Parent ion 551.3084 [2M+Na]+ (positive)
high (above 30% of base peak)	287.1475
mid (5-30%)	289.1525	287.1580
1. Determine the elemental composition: C13H20N4O2
2. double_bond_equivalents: 6
3. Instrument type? Bruker timsTOF Pro 2
4. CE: 20 eV
5. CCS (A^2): 235.4
